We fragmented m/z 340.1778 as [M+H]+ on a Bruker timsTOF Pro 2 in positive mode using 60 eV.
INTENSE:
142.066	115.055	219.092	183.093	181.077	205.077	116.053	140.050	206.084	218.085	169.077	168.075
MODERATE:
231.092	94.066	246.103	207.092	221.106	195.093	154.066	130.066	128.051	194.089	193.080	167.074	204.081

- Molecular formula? C18H21N5O2
- Composition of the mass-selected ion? C18H22N5O2+
- Which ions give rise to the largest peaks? 219.092 C15H11N2+; 183.093 C12H11N2+; 142.066 C10H8N+
- Equivalents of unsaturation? 11
- Output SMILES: COC1CN(c2nc3ccccc3cc2CO)CC1c1cn(C)nn1
